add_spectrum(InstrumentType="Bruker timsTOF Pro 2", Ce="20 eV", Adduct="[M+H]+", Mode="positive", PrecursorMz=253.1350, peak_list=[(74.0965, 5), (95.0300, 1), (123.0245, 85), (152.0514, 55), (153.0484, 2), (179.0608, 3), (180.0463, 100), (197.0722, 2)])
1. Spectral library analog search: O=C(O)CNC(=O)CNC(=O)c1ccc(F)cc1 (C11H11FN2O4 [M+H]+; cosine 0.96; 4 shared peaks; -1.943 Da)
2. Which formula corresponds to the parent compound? C13H17FN2O2
3. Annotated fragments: 180.0463 C9H7FNO2+, 152.0514 C8H7FNO+, 123.0245 C7H4FO+, 74.0965 C4H12N+
4. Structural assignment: CC(C)(C)NC(=O)CNC(=O)c1ccc(F)cc1
